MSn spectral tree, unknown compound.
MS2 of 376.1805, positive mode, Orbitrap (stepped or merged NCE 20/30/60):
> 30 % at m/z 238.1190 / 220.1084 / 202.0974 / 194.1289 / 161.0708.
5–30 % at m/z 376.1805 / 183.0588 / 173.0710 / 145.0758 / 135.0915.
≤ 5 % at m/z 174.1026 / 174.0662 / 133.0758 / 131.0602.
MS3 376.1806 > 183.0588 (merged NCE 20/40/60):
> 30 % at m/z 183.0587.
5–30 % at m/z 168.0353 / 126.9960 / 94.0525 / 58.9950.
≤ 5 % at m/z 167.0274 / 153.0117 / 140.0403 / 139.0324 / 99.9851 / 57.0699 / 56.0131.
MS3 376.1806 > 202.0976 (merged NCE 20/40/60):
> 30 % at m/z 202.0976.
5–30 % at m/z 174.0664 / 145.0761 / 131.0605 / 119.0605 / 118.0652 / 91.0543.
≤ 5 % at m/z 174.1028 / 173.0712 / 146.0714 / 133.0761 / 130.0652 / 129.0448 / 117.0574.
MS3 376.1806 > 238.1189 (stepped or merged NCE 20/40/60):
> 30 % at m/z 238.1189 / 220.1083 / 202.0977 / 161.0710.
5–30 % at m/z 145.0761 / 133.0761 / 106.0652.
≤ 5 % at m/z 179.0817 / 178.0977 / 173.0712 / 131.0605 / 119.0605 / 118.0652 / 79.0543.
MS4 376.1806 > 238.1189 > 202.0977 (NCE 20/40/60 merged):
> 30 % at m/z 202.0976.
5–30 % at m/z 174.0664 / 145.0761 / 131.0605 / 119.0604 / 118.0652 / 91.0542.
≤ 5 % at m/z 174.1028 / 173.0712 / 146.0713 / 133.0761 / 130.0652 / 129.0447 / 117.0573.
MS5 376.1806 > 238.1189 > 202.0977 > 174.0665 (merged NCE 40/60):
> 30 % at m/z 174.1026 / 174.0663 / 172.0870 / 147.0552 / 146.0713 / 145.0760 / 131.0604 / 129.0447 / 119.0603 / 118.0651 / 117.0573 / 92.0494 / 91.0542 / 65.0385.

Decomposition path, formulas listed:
C18H26N5O2S+ -(C10H15N3O)-> C8H11N2OS+
C18H26N5O2S+ -(C7H14N2OS)-> C11H12N3O+
{"adduct": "[M+H]+", "formula": "C18H25N5O2S", "smiles": "N(C(=O)c1cnn2c1CC(CNC(C)=O)CC2)c1ncc(C(C)(C)C)s1"}
